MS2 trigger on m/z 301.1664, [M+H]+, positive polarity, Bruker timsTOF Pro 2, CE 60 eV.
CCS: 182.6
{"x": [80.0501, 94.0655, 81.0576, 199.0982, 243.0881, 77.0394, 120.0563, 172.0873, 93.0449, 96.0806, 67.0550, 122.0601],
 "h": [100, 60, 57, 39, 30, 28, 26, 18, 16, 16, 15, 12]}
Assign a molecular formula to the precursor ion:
C16H21N4O2+
Annotate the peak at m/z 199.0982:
C11H11N4+
Name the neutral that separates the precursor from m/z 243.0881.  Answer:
C4H10
Proposed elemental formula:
C16H20N4O2
Functional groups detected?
carboxylic acid, pyrazole, pyrimidine
Assigned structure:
c1c(C=Cc2ncc(C(=O)O)c(C(C)C)n2)cnn1C(C)C
Exam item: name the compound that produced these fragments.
4-(propan-2-yl)-2-{2-[1-(propan-2-yl)-1H-pyrazol-4-yl]ethenyl}pyrimidine-5-carboxylic acid
